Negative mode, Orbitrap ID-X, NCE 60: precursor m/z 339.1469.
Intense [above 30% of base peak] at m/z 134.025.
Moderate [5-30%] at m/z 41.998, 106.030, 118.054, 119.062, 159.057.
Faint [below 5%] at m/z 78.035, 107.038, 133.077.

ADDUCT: [M-H]-
NEUTRAL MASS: 340.1535
PRECURSOR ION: C18H19N4O3-
FRAGMENTS: 159.057 C9H7N2O-, 134.025 C7H4NO2-, 133.077 C8H9N2-, 119.062 C7H7N2-, 107.038 C6H5NO-, 106.030 C6H4NO-, 78.035 C5H4N-, 41.998 CNO-
DIAGNOSTIC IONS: 41.998 = cyanate
FORMULA: C18H20N4O3
RDBE: 11
GROUPS: amide, methoxy, benzene ring
NAME: 2-[2,5-dimethyl-3-(5-methyl-1,3,4-oxadiazol-2-yl)-1H-pyrrol-1-yl]-N-(4-methoxyphenyl)acetamide
SMILES: COc1ccc(NC(=O)Cn2c(C)cc(-c3nnc(C)o3)c2C)cc1
